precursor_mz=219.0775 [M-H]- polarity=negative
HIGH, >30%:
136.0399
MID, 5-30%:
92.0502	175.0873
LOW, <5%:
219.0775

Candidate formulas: C11H12N2O3 (-0.1 ppm), C9H14F2N2S (+0.9 ppm), C6H13ClN6O (+3.8 ppm). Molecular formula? C11H12N2O3. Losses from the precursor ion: CO2 (carbon dioxide) to 175.0873. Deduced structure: O=C(Nc1cccc(C(=O)O)c1)NC1CC1. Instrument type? Orbitrap ID-X. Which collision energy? NCE 20.
